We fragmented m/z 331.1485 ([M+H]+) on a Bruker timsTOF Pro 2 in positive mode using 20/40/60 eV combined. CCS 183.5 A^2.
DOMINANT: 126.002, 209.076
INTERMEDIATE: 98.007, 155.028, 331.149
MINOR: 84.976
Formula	C18H22N2O2S
Name	4-(2,5-dimethylphenoxy)-1-(2-methyl-1,3-thiazole-4-carbonyl)piperidine
Smiles	Cc1ccc(C)c(OC2CCN(C(=O)c3csc(C)n3)CC2)c1
